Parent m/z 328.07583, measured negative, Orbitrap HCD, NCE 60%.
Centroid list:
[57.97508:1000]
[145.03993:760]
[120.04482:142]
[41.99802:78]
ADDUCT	[M-H]-
CANDIDATE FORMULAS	C16H15N3O3S (-0.9 ppm), C10H14F3N3O6 (-1.1 ppm), C8H17ClFN7O2S (-1.8 ppm), C11H18F3N3OS2 (-3.7 ppm), C17H16NO4P (+4.3 ppm); 38 CHNOPSFCl formulas within 5 ppm
FORMULA	C16H15N3O3S
FRAGMENTS	120.04482 C7H6NO-, 57.97508 CNS-, 41.99802 CNO-
DIAGNOSTIC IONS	41.99802 = cyanate
GROUPS	amide, methoxy, urea, benzene ring
NAME	N-benzoyl-N'-(3-methoxyphenyl)dicarbonimidothioic diamide
SMILES	c1cccc(C(=O)NC(=S)NC(=O)Nc2cccc(OC)c2)c1
